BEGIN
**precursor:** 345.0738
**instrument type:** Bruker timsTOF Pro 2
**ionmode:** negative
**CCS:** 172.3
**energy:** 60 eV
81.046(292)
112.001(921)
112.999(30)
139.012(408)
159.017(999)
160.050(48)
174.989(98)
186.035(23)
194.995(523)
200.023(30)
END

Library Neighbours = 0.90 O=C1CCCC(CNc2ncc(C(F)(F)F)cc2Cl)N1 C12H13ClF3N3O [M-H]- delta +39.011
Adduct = [M-H]-
Formula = C14H14ClF3N4O
Fragments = 194.995 C6H3ClF3N2-, 159.017 C6H2F3N2-, 139.012 C6HF2N2-
Rdbe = 8
Groups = pyridine; pyrazole; trifluoromethyl; aryl chloride
Smiles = O1CCC(Nc2ncc(C(F)(F)F)cc2Cl)C1c1ccnn1C
